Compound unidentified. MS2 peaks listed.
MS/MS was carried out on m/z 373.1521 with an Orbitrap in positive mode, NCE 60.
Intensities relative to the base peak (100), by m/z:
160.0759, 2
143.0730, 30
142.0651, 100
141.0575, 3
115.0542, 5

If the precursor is [M+H]+, then M = 373.1521 - 1.0073 = 372.1448 Da.
Taking C19H16N8O from the 46 candidates at 5 ppm (+0.3 ppm error, RDBE 16).
Observed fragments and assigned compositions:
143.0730 C10H9N+, loss of C9H8N7O
142.0651 C10H8N+, loss of C9H9N7O
141.0575 C10H7N+, loss of C9H10N7O
The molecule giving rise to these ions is OCCn1cc(-c2cnc3nnn(Cc4ccc5ncccc5c4)c3n2)cn1 (C19H16N8O).
Caveat: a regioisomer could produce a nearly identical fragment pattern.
